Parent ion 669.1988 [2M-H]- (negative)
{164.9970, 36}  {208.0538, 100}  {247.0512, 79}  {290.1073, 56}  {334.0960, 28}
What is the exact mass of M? 335.1037. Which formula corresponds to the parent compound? C16H18ClN3O3. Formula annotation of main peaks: 334.0960 C16H17ClN3O3-; 290.1073 C15H17ClN3O-; 208.0538 C11H11ClNO-. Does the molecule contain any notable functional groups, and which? carboxylic acid, amide, benzene ring, pyrazole, aryl chloride. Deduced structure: CC(C)N(Cc1cccc(Cl)c1)C(=O)Cn1cc(C(=O)O)cn1. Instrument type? Bruker timsTOF Pro 2. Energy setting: 60 eV. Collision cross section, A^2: 267.2.
